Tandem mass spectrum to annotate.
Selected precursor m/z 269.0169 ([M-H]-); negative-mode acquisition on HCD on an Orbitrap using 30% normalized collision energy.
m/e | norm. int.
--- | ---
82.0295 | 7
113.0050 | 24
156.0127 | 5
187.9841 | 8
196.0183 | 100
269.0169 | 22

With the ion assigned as [M-H]-, the free molecule has mass 269.0169 + 1.0073 = 270.0242.
Within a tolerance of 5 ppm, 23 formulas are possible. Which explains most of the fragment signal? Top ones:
C8H12ClFN2O3S +0.2 ppm, 94%
C9H10N4O2S2 -1.3 ppm, 100%
C7H4F2N8S -2.2 ppm, 95%
We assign C9H10N4O2S2, which fits the MS/MS peaks best (-1.3 ppm; RDBE = 7).
Main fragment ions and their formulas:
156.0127 C6H6NO2S-, loss of C3H3N3S
113.0050 C3H3N3S-, loss of C6H6NO2S
Matched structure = sulfamethizole, C9H10N4O2S2, Cc1nnc(NS(=O)(=O)c2ccc(N)cc2)s1
Predicted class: Benzenoids > Benzene and substituted derivatives > Benzenesulfonamides
